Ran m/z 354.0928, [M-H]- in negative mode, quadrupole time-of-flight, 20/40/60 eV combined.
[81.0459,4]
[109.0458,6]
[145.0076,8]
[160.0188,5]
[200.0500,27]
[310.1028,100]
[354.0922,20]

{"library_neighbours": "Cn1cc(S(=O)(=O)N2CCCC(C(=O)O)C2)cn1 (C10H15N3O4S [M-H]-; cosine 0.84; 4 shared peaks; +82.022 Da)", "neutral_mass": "355.1002", "formula": "C15H18FN3O4S", "fragments": "310.1028 C14H17FN3O2S-, 200.0500 C7H10N3O2S-, 145.0076 C4H5N2O2S-", "neutral_losses": "CO2 (carbon dioxide) to 310.1028", "smiles": "CCC(Cc1ccc(F)cc1)NS(=O)(=O)c1c(C(=O)O)cnn1C"}
